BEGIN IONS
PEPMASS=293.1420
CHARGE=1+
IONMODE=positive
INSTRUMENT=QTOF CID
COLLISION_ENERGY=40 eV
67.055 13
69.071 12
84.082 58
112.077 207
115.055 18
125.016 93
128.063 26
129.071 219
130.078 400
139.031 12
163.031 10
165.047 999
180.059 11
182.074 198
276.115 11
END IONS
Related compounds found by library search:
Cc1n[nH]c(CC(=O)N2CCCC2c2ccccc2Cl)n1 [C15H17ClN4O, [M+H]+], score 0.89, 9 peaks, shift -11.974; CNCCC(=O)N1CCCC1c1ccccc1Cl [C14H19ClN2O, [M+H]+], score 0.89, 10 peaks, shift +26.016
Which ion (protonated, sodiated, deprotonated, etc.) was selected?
[M+H]+
Formulas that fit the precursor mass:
C16H21ClN2O (+1.7 ppm), C13H22ClFN2O2 (-2.3 ppm), C14H17FN4O2 (+4.0 ppm), C14H25FOS2 (+5.6 ppm), C17H24S2 (+9.5 ppm); 26 CHNOPSFCl formulas within 10 ppm
So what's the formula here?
C16H21ClN2O
Molecular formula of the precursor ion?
C16H22ClN2O+
For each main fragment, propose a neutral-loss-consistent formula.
165.047 C10H10Cl+, 130.078 C10H10+, 129.071 C10H9+
SMILES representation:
NC1CCC(C(=O)N2CCCC2c2ccccc2Cl)C1
